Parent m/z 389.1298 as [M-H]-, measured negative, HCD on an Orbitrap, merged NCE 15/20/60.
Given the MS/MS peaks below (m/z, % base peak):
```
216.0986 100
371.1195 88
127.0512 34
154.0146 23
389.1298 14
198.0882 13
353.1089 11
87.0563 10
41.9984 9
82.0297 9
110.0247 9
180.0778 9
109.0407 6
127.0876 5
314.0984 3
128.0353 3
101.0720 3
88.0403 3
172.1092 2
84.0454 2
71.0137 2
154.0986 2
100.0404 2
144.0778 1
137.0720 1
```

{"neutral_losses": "H2O (water) to 371.1195", "diagnostic_ions": "41.9984 = cyanate", "formula": "C14H22N4O9", "smiles": "CC(N)C(=O)NC(CCC(=O)O)C(=O)NC(CC(=O)O)C(=O)NCC(=O)O", "name": "Epitalon"}
